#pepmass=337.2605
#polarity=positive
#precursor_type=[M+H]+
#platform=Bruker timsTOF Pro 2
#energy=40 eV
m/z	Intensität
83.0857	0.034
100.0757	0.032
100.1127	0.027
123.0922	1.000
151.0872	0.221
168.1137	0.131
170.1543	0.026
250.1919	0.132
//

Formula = C18H32N4O2
Smiles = Cc1nn(C)c(C)c1CC(=O)NCC(CC(C)C)N1CCOCC1
